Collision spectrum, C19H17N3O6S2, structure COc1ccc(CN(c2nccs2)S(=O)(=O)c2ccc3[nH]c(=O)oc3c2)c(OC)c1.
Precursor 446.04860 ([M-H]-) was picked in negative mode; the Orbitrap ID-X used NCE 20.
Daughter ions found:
196.97800 100 C7H3NO4S-
446.04843 57 C19H16N3O6S2-
149.01117 28
133.01643 11
79.95692 2 O3S-
